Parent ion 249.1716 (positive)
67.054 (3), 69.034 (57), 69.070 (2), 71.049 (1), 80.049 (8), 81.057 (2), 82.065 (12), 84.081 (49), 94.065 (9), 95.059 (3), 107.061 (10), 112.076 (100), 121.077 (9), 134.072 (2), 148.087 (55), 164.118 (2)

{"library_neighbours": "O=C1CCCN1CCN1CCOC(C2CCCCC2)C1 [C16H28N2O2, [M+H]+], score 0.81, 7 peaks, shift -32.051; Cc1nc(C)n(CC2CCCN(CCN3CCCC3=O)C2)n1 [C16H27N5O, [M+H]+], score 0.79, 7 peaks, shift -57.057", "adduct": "[M+H]+", "candidate_formulas": "C10H21FN4O2 (-2.1 ppm), C13H20N4O (+2.5 ppm), C12H25ClN2O (-4.9 ppm), C12H24O5 (+7.9 ppm); 6 CHNOPSFCl formulas within 10 ppm", "formula": "C13H20N4O", "smiles": "C1CCC(=O)N1CCN(C)c1nc(C)cnc1C", "instrument": "Bruker timsTOF Pro 2", "collision_energy": "60 eV", "ccs": "153.9"}
